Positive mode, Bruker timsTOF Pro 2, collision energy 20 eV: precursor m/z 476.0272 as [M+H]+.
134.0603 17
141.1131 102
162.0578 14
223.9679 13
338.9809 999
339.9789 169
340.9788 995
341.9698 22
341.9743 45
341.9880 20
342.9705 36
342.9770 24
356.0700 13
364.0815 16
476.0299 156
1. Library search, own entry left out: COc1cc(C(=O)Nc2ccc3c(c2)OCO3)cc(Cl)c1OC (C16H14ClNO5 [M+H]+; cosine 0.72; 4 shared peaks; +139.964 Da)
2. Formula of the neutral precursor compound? C20H18BrN3O4S
3. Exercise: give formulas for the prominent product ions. 338.9809 C13H12BrN2O2S+
4. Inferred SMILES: CCn1c(SC(C)C(=O)Nc2ccc3c(c2)OCO3)nc2ccc(Br)cc2c1=O
